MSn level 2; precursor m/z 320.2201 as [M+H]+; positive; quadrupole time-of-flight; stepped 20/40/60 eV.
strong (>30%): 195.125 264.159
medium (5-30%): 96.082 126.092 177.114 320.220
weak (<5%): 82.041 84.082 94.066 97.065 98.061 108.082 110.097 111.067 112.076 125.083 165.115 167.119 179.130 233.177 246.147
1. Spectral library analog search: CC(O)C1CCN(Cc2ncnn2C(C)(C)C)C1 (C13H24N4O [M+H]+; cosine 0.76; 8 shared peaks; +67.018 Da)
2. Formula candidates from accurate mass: C17H28F3NO (+1.6 ppm), C15H25N7O (+2.4 ppm), C14H30ClN5O (-3.3 ppm), C17H34ClNS (+8.7 ppm), C16H30FNO4 (-9.6 ppm); 14 CHNOPSFCl formulas within 10 ppm
3. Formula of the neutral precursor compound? C15H25N7O
4. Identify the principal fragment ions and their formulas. 264.159 C11H18N7O+, 195.125 C9H15N4O+, 177.114 C9H13N4+
5. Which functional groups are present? alcohol, tertiary amine, piperidine
6. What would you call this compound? 1-[(1-tert-butyl-1H-1,2,4-triazol-5-yl)methyl]-3-[(1H-1,2,3-triazol-1-yl)methyl]piperidin-3-ol
7. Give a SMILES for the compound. CC(C)(C)n1ncnc1CN1CCCC(O)(Cn2ccnn2)C1
